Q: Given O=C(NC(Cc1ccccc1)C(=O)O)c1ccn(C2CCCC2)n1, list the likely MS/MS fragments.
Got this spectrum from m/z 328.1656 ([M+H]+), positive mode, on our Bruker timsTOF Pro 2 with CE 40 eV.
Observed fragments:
abundant | 95.0248 [C4H3N2O+]; 163.0871 [C9H11N2O+]
less abundant | 120.0814 [C8H10N+]
